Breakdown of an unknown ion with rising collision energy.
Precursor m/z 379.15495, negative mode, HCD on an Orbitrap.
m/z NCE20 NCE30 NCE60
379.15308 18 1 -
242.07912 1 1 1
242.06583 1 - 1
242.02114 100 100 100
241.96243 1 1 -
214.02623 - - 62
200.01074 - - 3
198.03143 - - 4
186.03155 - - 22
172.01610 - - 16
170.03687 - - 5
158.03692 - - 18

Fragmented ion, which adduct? [M-H]-. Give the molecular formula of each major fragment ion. 242.02114 C13H6O5-; 214.02623 C12H6O4-. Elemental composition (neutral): C23H24O5. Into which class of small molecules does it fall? Benzopyrans / 1-benzopyrans. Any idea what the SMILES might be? CC(C)=CCCC(C)=CCOc1ccc2oc3cc(O)cc(O)c3c(=O)c2c1. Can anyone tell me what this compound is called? 7-[(2E)-3,7-dimethylocta-2,6-dienoxy]-1,3-dihydroxyxanthen-9-one. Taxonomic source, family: Hypericaceae.
